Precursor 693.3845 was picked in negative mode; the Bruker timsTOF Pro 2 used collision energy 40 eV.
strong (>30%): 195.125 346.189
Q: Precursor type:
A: [2M-H]-
Q: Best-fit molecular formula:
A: C17H25N5O3
Q: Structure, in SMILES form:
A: CCCc1n[nH]c(C2CN(C(=O)C3CC(=O)N(C4CC4)C3)CCO2)n1
Q: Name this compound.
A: 1-cyclopropyl-4-[2-(3-propyl-1H-1,2,4-triazol-5-yl)morpholine-4-carbonyl]pyrrolidin-2-one
